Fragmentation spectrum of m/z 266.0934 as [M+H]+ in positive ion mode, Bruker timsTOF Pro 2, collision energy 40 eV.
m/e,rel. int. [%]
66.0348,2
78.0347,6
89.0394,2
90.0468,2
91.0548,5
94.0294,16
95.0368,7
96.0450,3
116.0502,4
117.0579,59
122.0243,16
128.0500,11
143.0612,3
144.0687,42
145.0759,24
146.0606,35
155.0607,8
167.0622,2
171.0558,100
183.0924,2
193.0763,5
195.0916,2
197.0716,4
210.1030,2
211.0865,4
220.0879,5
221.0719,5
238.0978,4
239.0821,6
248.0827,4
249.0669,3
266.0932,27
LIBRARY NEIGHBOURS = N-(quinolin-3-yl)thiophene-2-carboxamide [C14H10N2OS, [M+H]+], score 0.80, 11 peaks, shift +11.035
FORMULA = C15H11N3O2
FRAGMENTS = 171.0558 C10H7N2O+, 145.0759 C9H9N2+, 144.0687 C9H8N2+, 122.0243 C6H4NO2+, 94.0294 C5H4NO+
GROUPS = amide, benzene ring, pyridine
SMILES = O=C(Nc1cnc2ccccc2c1)c1cc[nH]c(=O)c1
